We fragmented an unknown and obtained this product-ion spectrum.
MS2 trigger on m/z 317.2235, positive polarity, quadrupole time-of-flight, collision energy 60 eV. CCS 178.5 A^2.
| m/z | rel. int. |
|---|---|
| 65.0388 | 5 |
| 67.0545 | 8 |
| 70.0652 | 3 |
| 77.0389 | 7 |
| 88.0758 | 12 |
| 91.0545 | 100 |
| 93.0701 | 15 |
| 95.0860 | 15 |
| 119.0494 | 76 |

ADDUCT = [M+H]+
FORMULA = C19H28N2O2
SMILES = Cc1ccc(C(=O)NCC2(N3CCOCC3)CCCCC2)cc1
